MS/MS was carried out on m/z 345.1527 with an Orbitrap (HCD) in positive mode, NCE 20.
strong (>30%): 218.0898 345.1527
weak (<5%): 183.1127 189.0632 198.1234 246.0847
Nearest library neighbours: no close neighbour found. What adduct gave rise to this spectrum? [M+H]+. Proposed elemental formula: C15H19F3N4O2. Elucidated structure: CC(C)CNC(=O)N1CCN(c2ccnc(C(F)(F)F)c2)C(=O)C1.
